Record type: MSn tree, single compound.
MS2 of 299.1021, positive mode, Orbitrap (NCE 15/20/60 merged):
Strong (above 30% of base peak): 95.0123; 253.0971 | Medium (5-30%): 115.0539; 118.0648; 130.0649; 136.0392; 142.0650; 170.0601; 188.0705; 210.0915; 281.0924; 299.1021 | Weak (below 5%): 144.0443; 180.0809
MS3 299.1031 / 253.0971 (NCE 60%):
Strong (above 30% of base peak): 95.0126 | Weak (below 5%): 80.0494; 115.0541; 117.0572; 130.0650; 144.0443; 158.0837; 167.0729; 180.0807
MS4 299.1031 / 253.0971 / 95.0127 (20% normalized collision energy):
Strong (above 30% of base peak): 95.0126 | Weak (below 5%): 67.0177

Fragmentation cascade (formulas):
C16H15N2O4+, minus CH2O2 gives C15H13N2O2+, minus C10H10N2 gives C5H3O2+
- What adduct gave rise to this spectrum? [M+H]+
- Assigned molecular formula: C16H14N2O4
- Class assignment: Carboxylic acids and derivatives / Amino acids, peptides, and analogues
- Structure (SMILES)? O=C(NC(Cc1c[nH]c2ccccc12)C(=O)O)c1ccco1
- Assigned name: 2-[(Furan-2-carbonyl)-amino]-3-(1H-indol-3-yl)-propionic acid
